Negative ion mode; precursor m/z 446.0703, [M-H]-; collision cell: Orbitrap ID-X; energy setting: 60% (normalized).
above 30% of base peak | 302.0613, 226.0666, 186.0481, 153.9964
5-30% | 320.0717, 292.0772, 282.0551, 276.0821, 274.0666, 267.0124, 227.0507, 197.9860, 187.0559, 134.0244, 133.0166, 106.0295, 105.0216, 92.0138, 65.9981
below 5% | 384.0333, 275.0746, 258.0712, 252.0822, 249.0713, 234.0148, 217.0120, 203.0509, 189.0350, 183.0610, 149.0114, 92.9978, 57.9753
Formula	C21H18FNO7S
Smiles	O=C(OCCO)c1ccc(NS(=O)(=O)c2cccc(-c3cc(F)ccc3O)c2)cc1O
